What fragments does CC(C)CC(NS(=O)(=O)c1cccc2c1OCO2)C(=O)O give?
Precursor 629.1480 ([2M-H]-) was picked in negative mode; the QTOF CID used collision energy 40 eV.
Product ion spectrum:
s [>30%]	314.070
m [5-30%]	184.992 / 200.002
Collision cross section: 229.4
